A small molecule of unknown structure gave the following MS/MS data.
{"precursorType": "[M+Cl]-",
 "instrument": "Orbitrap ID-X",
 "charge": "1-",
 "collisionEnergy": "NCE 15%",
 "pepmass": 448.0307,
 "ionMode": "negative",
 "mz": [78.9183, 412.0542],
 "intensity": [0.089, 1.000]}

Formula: C18H15N5O3S2
Smiles: NS(=O)(=O)c1ccc(NC(=O)CSc2nnc3ccc4ccccc4n23)cc1
